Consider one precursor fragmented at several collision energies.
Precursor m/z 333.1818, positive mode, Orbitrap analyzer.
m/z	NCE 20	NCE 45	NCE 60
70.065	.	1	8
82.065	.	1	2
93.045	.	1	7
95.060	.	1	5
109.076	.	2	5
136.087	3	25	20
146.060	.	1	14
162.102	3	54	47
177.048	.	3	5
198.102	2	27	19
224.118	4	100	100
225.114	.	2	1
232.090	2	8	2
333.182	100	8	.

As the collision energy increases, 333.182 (C19H21N6+) gives way to 224.118 (C14H14N3+) as the dominant ion.
Adduct: [M+H]+
Fragments: 224.118 C14H14N3+, 198.102 C12H12N3+, 162.102 C9H12N3+, 136.087 C7H10N3+
Formula: C19H20N6
Smiles: Cc1nccc(N2CCN(c3cc(-c4ccccc4)ncn3)CC2)n1
